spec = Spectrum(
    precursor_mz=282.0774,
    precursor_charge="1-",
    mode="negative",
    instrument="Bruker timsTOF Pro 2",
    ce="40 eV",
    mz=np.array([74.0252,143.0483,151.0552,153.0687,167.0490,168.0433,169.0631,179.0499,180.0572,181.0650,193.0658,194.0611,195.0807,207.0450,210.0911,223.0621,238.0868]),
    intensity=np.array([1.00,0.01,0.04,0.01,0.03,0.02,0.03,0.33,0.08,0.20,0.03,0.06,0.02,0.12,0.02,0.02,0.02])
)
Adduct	[M-H]-
Neutral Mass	283.0845
Precursor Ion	C16H12NO4-
Fragments	207.0450 C14H7O2-; 194.0611 C13H8NO-; 193.0658 C14H9O-; 181.0650 C13H9O-; 180.0572 C13H8O-; 179.0499 C13H7O-; 151.0552 C12H7-; 74.0252 C2H4NO2-
Neutral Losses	C2H5NO2 (glycine) to 207.0450
Diagnostic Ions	74.0252 = glycinate
Formula	C16H13NO4
Rdbe	11
Groups	carboxylic acid, amide, benzene ring, furan
Smiles	c1ccc2c(c1)ccc1oc(CC(=O)NCC(=O)O)cc12
